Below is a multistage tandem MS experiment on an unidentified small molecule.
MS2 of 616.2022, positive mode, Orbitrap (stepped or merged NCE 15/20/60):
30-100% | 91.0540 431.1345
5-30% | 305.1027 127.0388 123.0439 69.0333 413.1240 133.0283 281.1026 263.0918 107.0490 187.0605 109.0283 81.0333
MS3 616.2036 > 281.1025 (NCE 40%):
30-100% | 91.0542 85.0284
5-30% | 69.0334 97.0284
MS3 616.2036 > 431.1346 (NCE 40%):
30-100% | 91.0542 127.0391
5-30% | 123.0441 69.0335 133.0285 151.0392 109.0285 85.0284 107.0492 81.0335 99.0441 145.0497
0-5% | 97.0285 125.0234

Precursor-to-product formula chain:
C30H34NO13+ -(C16H17NO7)-> C14H17O6+
C30H34NO13+ -(C8H11NO4)-> C22H23O9+
- Adduct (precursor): [M+NH4]+
- Which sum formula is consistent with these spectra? C30H30O13
- Predicted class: Saccharolipids
- Metabolite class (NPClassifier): Shikimates and Phenylpropanoids; Phenylethanoids (C6-C2); Phenylethanoids
- Which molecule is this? Jacaglabroside b
- Connectivity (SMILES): O=C1C=CC(O)(CC(=O)OCC2OC(OC(=O)CC3(O)C=CC(=O)C=C3)C(OC(=O)Cc3ccccc3)C(O)C2O)C=C1
- Source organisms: Jacaranda glabra
